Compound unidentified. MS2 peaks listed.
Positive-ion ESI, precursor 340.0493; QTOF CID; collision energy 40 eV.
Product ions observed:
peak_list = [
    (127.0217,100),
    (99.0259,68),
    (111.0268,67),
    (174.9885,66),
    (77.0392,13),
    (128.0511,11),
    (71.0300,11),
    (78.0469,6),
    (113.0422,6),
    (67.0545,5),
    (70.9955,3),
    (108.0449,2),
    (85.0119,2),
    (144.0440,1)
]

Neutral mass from [M+H]+: 340.0493 - 1.0073 = 339.0420 Da.
Filtering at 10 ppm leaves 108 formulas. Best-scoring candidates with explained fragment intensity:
C13H11F2N5S2 -1.1 ppm, 100%
C12H7F2N5O5 +1.5 ppm, 100%
C9H8F3N5O6 -1.9 ppm, 100%
C12H15F2NO4S2 +2.9 ppm, 100%
Explained-intensity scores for C12H15F2NO4S2 and C13H11F2N5S2 are indistinguishable; the molecular formula is C12H15F2NO4S2 (+2.9 ppm, RDBE 5).
Interpreting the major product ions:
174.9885 C6H7O2S2+, loss of C6H9F2NO2
128.0511 C6H7FNO+, loss of C6H9FO3S2
113.0422 C6H9S+, loss of C6H7F2NO4S
111.0268 C6H7S+, loss of C6H9F2NO4S
99.0259 C5H7S+, loss of C7H9F2NO4S
77.0392 C3H6FO+, loss of C9H10FNO3S2
71.0300 C4H4F+, loss of C8H12FNO4S2
Spectrum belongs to 1-[(3,5-dimethylthiophen-2-yl)sulfonyl]-4,4-difluoropiperidine-3-carboxylic acid (C12H15F2NO4S2); structure given as Cc1cc(C)c(S(=O)(=O)N2CCC(F)(F)C(C(=O)O)C2)s1.
